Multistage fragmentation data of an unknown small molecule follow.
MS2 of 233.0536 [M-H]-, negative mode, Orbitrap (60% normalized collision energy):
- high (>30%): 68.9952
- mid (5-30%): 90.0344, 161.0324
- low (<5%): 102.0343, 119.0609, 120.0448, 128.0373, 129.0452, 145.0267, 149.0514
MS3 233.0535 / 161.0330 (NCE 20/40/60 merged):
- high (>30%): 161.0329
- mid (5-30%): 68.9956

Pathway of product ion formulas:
C9H8F3N2O2-, minus C3H4O2 gives C6H4F3N2-
1. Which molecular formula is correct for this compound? C9H9F3N2O2
2. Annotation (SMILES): OC(=O)Cn1nc(C(F)(F)F)c2c1CCC2
